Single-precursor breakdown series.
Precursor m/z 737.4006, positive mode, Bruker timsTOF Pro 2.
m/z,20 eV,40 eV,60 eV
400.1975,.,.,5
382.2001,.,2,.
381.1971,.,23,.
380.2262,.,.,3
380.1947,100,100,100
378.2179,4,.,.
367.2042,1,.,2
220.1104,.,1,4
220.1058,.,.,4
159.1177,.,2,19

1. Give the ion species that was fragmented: [2M+Na]+
2. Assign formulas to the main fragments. 380.1947 C20H27N3NaO3+
3. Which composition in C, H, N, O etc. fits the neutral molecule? C20H27N3O3
4. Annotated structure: CCC(C)C(=O)N1CCC(OC)(c2nc(Cc3ccccc3)no2)CC1
